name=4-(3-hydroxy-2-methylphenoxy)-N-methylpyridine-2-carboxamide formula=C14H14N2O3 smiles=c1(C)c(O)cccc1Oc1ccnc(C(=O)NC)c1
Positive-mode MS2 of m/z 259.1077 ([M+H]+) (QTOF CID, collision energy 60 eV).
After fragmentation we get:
strong (>30%): 77.039 91.055 102.047 115.055 127.055 128.052 129.058 156.045 157.052 158.037 185.048
medium (5-30%): 79.054 107.050 117.070 131.049 145.065
Collision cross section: 159.8
